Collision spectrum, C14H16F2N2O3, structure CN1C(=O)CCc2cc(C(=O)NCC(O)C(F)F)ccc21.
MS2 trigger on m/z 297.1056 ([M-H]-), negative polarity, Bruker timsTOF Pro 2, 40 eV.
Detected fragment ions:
>30%: 71.015 160.078
5-30%: 185.072 202.089 227.082 245.093 255.077 257.093
